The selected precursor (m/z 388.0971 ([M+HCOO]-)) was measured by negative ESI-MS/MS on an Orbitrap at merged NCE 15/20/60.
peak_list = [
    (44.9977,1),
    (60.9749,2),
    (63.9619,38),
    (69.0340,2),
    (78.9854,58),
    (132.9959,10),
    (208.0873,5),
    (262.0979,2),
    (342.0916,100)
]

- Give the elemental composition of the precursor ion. C18H18N3O5S-
- Product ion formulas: 342.0916 C17H16N3O3S-, 208.0873 C13H10N3-, 132.9959 C4H5O3S-, 78.9854 CH3O2S-, 63.9619 O2S-
- Predicted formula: C17H17N3O3S
- In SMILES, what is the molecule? CS(=O)(=O)CCC(=O)Nc1ccc(-n2cnc3ccccc32)cc1
